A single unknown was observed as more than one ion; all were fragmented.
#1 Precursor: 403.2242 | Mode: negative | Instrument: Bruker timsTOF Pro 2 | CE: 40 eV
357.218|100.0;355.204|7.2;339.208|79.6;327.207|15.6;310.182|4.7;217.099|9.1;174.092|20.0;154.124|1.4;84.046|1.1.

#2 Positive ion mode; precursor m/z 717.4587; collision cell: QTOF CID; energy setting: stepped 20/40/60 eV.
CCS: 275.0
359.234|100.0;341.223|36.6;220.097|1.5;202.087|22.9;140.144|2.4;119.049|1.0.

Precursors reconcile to 358.2260 from 403.2242 as [M+HCOO]-, 358.2257 from 717.4587 as [2M+H]+.
Which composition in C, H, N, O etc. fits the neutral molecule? C21H30N2O3. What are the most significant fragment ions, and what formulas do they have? from the [2M+H]+ precursor, 359.234 C21H31N2O3+, 341.223 C21H29N2O2+, 202.087 C12H12NO2+. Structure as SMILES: O=C(NCC1(CCO)CCCCC1)c1cccc(CN2CCCC2=O)c1.
